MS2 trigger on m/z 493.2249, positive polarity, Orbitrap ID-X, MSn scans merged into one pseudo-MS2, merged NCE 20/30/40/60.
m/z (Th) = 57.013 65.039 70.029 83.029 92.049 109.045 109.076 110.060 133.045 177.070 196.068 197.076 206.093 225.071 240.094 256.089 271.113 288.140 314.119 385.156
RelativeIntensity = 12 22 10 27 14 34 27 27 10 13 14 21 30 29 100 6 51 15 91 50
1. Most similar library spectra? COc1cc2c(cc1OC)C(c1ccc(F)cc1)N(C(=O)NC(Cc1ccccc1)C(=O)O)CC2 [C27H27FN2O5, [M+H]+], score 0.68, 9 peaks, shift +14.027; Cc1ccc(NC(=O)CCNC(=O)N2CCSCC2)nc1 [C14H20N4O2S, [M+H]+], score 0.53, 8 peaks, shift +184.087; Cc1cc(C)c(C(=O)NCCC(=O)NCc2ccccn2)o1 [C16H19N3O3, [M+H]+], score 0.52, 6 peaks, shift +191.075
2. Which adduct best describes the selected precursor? [M+H]+
3. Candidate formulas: C17H33ClF4N8S (+0.5 ppm), C27H29FN4O4 (+0.7 ppm), C21H33N8O2PS (-1.7 ppm), C15H29F5N10OS (+1.9 ppm), C29H36Cl2F2 (+2.9 ppm); 133 CHNOPSFCl formulas within 5 ppm
4. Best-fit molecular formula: C27H29FN4O4
5. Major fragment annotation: 385.156 C21H22FN2O4+, 314.119 C18H17FNO3+, 271.113 C17H16FO2+
6. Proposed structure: COc1cc2c(cc1OC)C(c1ccc(F)cc1)N(C(=O)NC(C)C(=O)NCc1ccccn1)CC2
